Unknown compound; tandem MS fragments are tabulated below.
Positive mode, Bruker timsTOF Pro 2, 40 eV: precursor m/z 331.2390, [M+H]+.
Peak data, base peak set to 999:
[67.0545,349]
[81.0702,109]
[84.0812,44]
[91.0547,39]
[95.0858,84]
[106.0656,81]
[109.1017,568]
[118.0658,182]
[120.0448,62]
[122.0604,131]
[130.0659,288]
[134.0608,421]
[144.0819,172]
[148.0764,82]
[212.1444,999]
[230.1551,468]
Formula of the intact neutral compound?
C20H30N2O2
In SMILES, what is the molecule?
O=C(c1ccccc1NCCCC1CCCC1)N1CCCC(O)C1
